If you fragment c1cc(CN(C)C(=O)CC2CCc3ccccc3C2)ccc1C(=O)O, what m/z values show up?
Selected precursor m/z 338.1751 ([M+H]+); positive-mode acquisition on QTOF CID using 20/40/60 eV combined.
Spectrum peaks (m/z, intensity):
338.1754 100 C21H24NO3+
166.0866 4 C9H12NO2+
135.0447 71 C8H7O2+
131.0856 5 C10H11+
129.0704 18 C10H9+
107.0496 68 C7H7O+
91.0547 5 C7H7+
77.0387 10 C6H5+
CCS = 184.2
